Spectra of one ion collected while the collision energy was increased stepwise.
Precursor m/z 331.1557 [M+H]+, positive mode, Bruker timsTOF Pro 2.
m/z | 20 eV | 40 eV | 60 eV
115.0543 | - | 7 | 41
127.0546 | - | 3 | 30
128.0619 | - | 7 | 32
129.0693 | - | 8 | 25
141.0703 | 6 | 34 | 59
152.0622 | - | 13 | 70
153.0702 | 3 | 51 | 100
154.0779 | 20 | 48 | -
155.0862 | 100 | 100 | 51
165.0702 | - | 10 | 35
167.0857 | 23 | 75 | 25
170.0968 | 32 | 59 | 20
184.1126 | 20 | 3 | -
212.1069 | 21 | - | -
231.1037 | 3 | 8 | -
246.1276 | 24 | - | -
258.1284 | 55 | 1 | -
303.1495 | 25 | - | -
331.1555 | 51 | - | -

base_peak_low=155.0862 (C12H11+); base_peak_high=153.0702 (C12H9+)
{"fragments": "212.1069 C14H14NO+, 184.1126 C13H14N+, 170.0968 C12H12N+, 155.0862 C12H11+, 154.0779 C12H10+, 153.0702 C12H9+, 152.0622 C12H8+, 141.0703 C11H9+", "formula": "C20H18N4O", "name": "2-(1H-1,2,3-benzotriazol-1-yl)-N-[2-(naphthalen-1-yl)ethyl]acetamide", "smiles": "O=C(Cn1nnc2ccccc21)NCCc1cccc2ccccc12"}
